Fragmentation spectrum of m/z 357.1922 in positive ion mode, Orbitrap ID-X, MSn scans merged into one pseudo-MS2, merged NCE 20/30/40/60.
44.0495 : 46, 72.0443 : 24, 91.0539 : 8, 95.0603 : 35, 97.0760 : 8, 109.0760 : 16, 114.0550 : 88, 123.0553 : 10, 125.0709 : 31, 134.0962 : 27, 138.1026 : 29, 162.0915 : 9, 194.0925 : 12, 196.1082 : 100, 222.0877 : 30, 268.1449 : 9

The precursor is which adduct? [M+H]+. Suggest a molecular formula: C19H24N4O3. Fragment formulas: 196.1082 C9H14N3O2+; 125.0709 C6H9N2O+; 114.0550 C5H8NO2+; 95.0603 C5H7N2+; 44.0495 C2H6N+. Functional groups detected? amide, lactam, benzene ring, morpholine, pyrazole. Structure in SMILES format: c1(C2C(C(=O)Nc3ccc(C)c(CC)c3)OCC(=O)N2C)cnn(C)c1.
